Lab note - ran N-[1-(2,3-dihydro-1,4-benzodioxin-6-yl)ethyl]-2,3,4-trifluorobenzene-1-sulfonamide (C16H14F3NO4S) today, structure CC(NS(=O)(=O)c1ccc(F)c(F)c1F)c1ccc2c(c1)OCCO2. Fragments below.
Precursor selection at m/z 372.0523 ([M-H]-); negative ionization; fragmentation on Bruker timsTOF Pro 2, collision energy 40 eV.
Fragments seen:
+++, over 30%: 127.037 / 131.012
++, 5 to 30%: 111.006 / 133.017 / 184.057 / 194.974 / 212.052 / 240.048 / 245.032 / 308.991 / 328.998
CCS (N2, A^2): 174.7
